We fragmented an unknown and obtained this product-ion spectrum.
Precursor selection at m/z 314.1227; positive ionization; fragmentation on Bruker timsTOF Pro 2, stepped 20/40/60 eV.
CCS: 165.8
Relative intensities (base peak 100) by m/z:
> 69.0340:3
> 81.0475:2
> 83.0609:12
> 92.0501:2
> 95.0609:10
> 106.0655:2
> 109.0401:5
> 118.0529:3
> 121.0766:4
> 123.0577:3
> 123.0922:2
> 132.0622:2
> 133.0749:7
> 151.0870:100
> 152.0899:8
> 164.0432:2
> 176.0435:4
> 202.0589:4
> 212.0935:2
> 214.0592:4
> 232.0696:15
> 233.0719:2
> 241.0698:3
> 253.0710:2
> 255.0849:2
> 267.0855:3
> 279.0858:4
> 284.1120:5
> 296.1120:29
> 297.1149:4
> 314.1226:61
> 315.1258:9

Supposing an [M+H]+ ion, M works out to 314.1227 - 1.0073 = 313.1154 Da.
Accurate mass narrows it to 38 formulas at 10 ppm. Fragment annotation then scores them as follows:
C15H18ClF2N3 -1.0 ppm, 52%
C13H14F3N5O +1.2 ppm, 71%
C9H16N9O2P -3.3 ppm, 51%
C11H19F3N3O2P -4.1 ppm, 53%
C9H21FN5O2PS +5.3 ppm, 55%
best_formula=C13H14F3N5O ppm_error=+1.2 rdbe=8
Which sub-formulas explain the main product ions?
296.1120 C13H13F3N5+, loss of water (H2O)
284.1120 C12H13F3N5+, loss of formaldehyde (CH2O)
232.0696 C9H9F3N3O+, loss of C4H6N2
214.0592 C9H7F3N3+, loss of C4H8N2O
151.0870 C8H11N2O+, loss of C5H4F3N3
133.0749 C8H9N2+, loss of C5H6F3N3O
109.0401 C5H5N2O+, loss of C8H10F3N3
95.0609 C5H7N2+, loss of C8H8F3N3O
83.0609 C4H7N2+, loss of C9H8F3N3O
These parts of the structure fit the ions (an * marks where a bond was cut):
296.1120 *CCC(Nc1ccc(C(F)(F)F)nn1)C(*)c1ccnn1C
284.1120 *CC(Nc1ccc(C(F)(F)F)nn1)C(*)c1ccnn1C
232.0696 *C1OCCC1Nc1ccc(C(F)(F)F)nn1
151.0870 *C1CCOC1c1ccnn1C
Answer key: N-[(2S,3S)-2-(1-methyl-1H-pyrazol-5-yl)oxolan-3-yl]-6-(trifluoromethyl)pyridazin-3-amine (C13H14F3N5O); SMILES Cn1nccc1C1OCCC1Nc1ccc(C(F)(F)F)nn1
